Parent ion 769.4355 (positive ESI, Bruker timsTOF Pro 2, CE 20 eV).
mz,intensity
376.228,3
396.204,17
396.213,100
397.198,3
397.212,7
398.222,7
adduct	[2M+Na]+
formula	C18H27N7O2
